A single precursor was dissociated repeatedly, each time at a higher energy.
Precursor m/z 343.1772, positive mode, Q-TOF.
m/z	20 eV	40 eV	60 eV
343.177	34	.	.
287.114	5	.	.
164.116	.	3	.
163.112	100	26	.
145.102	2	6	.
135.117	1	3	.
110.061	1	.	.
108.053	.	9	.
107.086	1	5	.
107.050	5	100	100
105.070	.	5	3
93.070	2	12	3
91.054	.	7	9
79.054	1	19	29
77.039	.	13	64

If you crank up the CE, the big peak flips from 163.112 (C11H15O+) to 107.050 (C7H7O+).
Q: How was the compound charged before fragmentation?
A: [M+H]+
Q: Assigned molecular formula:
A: C18H22N4O3
Q: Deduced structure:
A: CC(C)COc1cccc(Cn2cnc3c2c(=O)n(C)c(=O)n3C)c1
Q: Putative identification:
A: 1,3-dimethyl-7-{[3-(2-methylpropoxy)phenyl]methyl}-2,3,6,7-tetrahydro-1H-purine-2,6-dione
